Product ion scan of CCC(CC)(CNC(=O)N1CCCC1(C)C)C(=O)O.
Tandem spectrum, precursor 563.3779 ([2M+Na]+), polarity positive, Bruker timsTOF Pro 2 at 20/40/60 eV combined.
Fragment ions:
194.079 205 C8H13NNaO3+
293.184 999 C14H26N2NaO3+
CCS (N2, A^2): 238.9
